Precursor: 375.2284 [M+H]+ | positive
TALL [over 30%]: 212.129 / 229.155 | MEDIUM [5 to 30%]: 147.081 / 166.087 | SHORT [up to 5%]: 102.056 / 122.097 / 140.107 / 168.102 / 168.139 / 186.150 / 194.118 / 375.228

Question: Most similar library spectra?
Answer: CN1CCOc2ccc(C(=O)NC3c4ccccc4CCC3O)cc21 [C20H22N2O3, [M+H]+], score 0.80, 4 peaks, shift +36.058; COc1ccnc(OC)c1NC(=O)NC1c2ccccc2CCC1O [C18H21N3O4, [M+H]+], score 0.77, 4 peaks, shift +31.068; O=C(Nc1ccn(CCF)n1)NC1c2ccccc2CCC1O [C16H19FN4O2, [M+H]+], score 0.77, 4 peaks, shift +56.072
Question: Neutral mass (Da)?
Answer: 374.2206
Question: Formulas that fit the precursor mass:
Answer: C21H36ClFS (+0.3 ppm), C21H30N2O4 (+1.5 ppm), C16H31ClN6O2 (+3.8 ppm), C14H27FN8O3 (+5.6 ppm); 42 CHNOPSFCl formulas within 10 ppm
Question: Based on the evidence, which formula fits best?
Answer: C21H30N2O4
Question: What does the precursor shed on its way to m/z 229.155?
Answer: C10H10O
Question: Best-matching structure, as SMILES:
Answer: CCOC1CC(O)C12CCN(C(=O)NC1COc3c1ccc(C)c3C)CC2
Question: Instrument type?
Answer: Bruker timsTOF Pro 2
Question: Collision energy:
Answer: 20 eV
Question: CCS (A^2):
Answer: 195.3
